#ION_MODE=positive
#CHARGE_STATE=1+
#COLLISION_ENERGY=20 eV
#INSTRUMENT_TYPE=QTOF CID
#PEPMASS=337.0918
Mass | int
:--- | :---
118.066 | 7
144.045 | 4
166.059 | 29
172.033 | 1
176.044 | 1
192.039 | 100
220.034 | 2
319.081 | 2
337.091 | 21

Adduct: [M+H]+
Neutral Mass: 336.0834
Precursor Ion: C15H12F3N4O2+
Fragments: 192.039 C6H5F3N3O+; 166.059 C5H7F3N3+
Formula: C15H11F3N4O2
Rdbe: 11
Groups: amide; benzene ring; pyrazole; trifluoromethyl; alkyne
Smiles: C#Cc1cccc(NC(=O)C(=O)Nc2ccn(CC(F)(F)F)n2)c1
